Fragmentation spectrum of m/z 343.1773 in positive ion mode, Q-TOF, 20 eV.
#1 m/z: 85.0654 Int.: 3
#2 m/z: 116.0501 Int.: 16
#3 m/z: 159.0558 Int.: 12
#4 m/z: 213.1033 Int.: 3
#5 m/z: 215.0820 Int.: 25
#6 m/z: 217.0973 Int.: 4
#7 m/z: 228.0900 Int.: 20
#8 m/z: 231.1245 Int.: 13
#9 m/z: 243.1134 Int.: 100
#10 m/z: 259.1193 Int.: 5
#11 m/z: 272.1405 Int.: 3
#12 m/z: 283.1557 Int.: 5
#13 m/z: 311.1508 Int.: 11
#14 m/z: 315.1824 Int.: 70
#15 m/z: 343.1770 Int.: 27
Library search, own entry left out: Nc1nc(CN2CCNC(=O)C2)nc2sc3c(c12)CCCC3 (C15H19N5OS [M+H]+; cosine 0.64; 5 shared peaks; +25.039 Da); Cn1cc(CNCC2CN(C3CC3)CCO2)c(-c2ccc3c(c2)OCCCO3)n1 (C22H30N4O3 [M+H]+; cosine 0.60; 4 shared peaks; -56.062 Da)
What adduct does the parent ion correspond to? [M+H]+
Candidate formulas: C11H28ClN6O2P (+0.1 ppm), C18H22N4O3 (+2.4 ppm), C10H26N6O5S (+4.3 ppm), C13H23ClN8O (+4.9 ppm), C16H32Cl2O3 (-8.3 ppm); 46 CHNOPSFCl formulas within 10 ppm
Chemical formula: C18H22N4O3
Assigned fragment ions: 315.1824 C17H23N4O2+; 243.1134 C14H15N2O2+; 215.0820 C12H11N2O2+
Resolved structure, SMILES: COC1(c2noc(-c3ccc(CN4CCNC(=O)C4)cc3)n2)CCC1
Putative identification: 4-({4-[3-(1-methoxycyclobutyl)-1,2,4-oxadiazol-5-yl]phenyl}methyl)piperazin-2-one
